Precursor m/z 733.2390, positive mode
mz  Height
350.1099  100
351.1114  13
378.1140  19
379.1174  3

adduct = [2M+Na]+
neutral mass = 355.1245
formula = C18H15F2N5O
fragments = 378.1140 C18H15F2N5NaO+
instrument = Bruker timsTOF Pro 2
collision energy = 40 eV
ccs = 252.7
